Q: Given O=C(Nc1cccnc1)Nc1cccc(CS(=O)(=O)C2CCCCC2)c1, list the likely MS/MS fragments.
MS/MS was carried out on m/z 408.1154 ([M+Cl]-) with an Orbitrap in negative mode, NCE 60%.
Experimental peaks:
BIG PEAKS (30-100%):
63.9619 [O2S-]; 93.0453 [C5H5N2-]; 147.0479 [C6H11O2S-]
MID-SIZE PEAKS (5-30%):
132.0448 [C8H6NO-]
